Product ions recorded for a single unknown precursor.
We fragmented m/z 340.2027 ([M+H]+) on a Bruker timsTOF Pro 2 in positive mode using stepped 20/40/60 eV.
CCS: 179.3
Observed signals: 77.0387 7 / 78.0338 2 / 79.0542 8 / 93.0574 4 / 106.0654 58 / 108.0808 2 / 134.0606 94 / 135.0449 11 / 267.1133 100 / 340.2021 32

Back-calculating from [M+H]+, 340.2027 - 1.0073 yields a neutral mass of 339.1954 Da.
29 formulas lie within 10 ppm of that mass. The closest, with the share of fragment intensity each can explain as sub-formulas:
C20H25N3O2 +2.2 ppm, 100%
C15H26ClN7 +4.7 ppm, 96%
C13H22FN9O +6.7 ppm, 96%
In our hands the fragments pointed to C20H25N3O2: +2.2 ppm, RDBE 10.
Fragment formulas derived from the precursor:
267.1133 C16H15N2O2+, loss of C4H11N
134.0606 C8H8NO+, loss of C12H18N2O
106.0654 C7H8N+, loss of C13H18N2O2
93.0574 C6H7N+, loss of C14H19N2O2
77.0387 C6H5+, loss of C14H21N3O2; phenyl
Give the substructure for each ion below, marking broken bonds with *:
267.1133 *C(=O)c1ccc(NC(=O)CCc2ccncc2)c(C)c1
134.0606 *C(=O)CCc1ccncc1
106.0654 *CCc1ccncc1
93.0574 *Cc1ccncc1
What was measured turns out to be CCC(C)NC(=O)c1ccc(NC(=O)CCc2ccncc2)c(C)c1, i.e. C20H25N3O2.
Stereoisomers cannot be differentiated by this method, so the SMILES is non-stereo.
